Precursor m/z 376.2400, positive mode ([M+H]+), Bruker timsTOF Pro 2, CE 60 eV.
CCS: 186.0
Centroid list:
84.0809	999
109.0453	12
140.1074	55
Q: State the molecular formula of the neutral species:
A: C21H30FN3O2
Q: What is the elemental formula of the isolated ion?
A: C21H31FN3O2+
Q: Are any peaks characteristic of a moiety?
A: 84.0809 = tetrahydropyridinium (piperidine type)
Q: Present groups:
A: amide; tertiary amine; benzene ring; piperidine; aryl fluoride
Q: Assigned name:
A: 1-(2-{4-[(4-fluorophenyl)methyl]-1,4-diazepane-1-carbonyl}piperidin-1-yl)propan-1-one
Q: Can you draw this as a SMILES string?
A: CCC(=O)N1CCCCC1C(=O)N1CCCN(Cc2ccc(F)cc2)CC1
